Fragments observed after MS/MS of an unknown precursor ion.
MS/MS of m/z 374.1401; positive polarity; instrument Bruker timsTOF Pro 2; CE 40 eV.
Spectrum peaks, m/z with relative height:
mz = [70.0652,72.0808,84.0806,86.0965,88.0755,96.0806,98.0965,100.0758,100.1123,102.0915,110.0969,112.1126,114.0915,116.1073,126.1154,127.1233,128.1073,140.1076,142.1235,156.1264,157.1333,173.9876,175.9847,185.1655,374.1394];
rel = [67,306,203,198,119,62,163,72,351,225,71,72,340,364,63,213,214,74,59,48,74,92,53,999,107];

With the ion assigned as [M+H]+, the free molecule has mass 374.1401 - 1.0073 = 373.1328.
Of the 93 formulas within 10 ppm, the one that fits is C17H25Cl2N3O2 (+1.2 ppm, RDBE 6).
Peak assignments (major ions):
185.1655 C10H21N2O+, loss of C7H5Cl2NO
116.1073 C6H14NO+, loss of C11H12Cl2N2O
114.0915 C6H12NO+, loss of C11H14Cl2N2O
100.1123 C6H14N+, loss of C11H12Cl2N2O2
72.0808 C4H10N+, loss of C13H16Cl2N2O2
Structural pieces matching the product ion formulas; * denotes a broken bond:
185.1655 *C(C)N1CCCN(C(C)CO)CC1
Pretty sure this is N-(2,3-dichlorophenyl)-2-[4-(1-hydroxypropan-2-yl)-1,4-diazepan-1-yl]propanamide, C17H25Cl2N3O2, SMILES c1(NC(=O)C(C)N2CCCN(C(C)CO)CC2)cccc(Cl)c1Cl.
